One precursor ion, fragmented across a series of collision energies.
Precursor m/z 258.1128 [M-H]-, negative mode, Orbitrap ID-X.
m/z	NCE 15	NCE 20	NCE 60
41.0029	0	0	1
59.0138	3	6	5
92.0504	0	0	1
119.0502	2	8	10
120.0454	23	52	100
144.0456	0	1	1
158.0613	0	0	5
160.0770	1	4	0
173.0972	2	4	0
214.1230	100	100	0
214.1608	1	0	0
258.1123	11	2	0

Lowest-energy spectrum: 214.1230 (C14H16NO-) on top. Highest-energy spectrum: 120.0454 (C7H6NO-) on top.
Question: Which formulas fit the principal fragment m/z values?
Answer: 214.1230 C14H16NO-, 120.0454 C7H6NO-
Question: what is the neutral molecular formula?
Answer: C15H17NO3
Question: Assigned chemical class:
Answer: Carboxylic acids and derivatives / Amino acids, peptides, and analogues
Question: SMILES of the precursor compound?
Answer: CC=CC=CC(CC(=O)O)Nc1ccc(C=O)cc1
